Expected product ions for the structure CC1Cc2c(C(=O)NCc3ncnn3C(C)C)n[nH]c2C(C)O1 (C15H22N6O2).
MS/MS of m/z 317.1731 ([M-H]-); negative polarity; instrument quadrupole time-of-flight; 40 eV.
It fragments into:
LARGE at m/z 107.061; 150.066; 162.067.
MEDIUM at m/z 91.030; 107.068; 133.066; 194.094; 206.094; 231.101; 273.139; 273.146.
